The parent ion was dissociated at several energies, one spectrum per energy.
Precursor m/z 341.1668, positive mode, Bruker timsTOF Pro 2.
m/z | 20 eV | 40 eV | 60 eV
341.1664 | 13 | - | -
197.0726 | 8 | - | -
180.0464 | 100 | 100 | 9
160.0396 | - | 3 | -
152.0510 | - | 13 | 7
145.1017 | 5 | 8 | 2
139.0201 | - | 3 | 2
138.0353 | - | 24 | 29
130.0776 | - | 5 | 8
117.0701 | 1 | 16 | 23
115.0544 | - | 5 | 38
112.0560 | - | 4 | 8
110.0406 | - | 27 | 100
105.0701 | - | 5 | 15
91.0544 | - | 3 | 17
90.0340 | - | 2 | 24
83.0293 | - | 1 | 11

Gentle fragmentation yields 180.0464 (C9H7FNO2+) as the main ion, while stronger fragmentation makes 110.0406 (C6H5FN+) the main ion.
1. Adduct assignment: [M+H]+
2. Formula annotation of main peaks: 180.0464 C9H7FNO2+, 152.0510 C8H7FNO+, 138.0353 C7H5FNO+, 117.0701 C9H9+, 115.0544 C9H7+, 110.0406 C6H5FN+, 105.0701 C8H9+, 91.0544 C7H7+
3. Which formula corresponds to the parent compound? C20H21FN2O2
4. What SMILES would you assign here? c1cccc(C)c1C1(CNC(=O)c2ccc(F)c(NC(C)=O)c2)CC1
